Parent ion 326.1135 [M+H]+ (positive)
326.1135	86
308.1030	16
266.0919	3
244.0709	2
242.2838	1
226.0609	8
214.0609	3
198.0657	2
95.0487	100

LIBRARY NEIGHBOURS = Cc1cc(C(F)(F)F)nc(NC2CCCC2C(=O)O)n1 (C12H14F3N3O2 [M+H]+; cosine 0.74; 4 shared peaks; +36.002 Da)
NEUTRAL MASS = 325.1063
FORMULA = C17H15N3O4
FRAGMENTS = 308.1030 C17H14N3O3+, 266.0919 C15H12N3O2+, 226.0609 C12H8N3O2+, 214.0609 C11H8N3O2+, 95.0487 C6H7O+
NEUTRAL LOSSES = H2O (water) to 308.1030
SMILES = Cc1ccc(CC(=O)Nc2cccc(-n3ccc(C(=O)O)n3)c2)o1
INSTRUMENT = Orbitrap ID-X
COLLISION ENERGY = NCE 20%
